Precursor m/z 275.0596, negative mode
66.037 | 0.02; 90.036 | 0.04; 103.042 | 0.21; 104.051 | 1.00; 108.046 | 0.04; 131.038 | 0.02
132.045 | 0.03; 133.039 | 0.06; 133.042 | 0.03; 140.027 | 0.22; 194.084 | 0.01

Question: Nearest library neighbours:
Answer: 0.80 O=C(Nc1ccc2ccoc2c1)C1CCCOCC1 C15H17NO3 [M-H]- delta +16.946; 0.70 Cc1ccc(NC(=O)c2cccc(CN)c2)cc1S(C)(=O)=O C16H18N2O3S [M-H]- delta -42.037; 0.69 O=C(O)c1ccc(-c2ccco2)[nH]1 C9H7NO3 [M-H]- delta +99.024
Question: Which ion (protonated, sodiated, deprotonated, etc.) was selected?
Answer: [M-H]-
Question: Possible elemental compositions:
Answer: C14H13ClN2O2 (+1.2 ppm), C10H14FN2O4P (-2.3 ppm), C10H11F3N4S (+4.4 ppm), C7H15F3N4S2 (-7.8 ppm); 46 CHNOPSFCl formulas within 10 ppm
Question: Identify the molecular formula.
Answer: C14H13ClN2O2
Question: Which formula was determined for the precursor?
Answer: C14H12ClN2O2-
Question: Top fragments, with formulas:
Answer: 140.027 C7H7ClN-, 104.051 C7H6N-, 103.042 C7H5N-
Question: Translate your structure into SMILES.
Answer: c1(=O)[nH]c(C)ccc1C(=O)Nc1cccc(C)c1Cl
Question: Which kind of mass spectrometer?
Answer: Bruker timsTOF Pro 2
Question: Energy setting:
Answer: 60 eV
Question: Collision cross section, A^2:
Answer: 161.6
